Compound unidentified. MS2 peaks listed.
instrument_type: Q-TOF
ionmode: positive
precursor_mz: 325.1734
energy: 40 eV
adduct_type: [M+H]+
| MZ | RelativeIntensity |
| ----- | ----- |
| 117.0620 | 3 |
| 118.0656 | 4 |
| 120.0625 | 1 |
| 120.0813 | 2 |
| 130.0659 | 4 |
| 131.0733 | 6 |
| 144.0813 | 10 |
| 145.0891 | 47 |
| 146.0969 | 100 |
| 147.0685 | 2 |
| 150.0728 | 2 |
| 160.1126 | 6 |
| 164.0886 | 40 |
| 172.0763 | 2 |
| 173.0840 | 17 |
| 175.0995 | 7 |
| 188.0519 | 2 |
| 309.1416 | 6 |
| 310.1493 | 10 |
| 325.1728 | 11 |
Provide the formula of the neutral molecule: C17H22F2N2O2
Molecular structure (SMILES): CN(C)c1ccc(C2(C(=O)N3CCOCC(F)(F)C3)CC2)cc1
